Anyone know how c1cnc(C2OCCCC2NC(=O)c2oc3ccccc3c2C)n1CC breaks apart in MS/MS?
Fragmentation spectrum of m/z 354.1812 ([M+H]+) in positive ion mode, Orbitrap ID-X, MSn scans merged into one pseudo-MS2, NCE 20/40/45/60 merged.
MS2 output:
179.118  1000 <C10H15N2O+>; 159.044  415 <C10H7O2+>; 151.123  290 <C9H15N2+>; 151.086  624 <C8H11N2O+>; 123.055  297 <C6H7N2O+>; 109.076  376 <C6H9N2+>; 103.054  802 <C8H7+>; 95.049  307; 82.052  660 <C4H6N2+>; 81.045  402 <C4H5N2+>; 77.038  282 <C6H5+>; 51.023  342 <C4H3+>
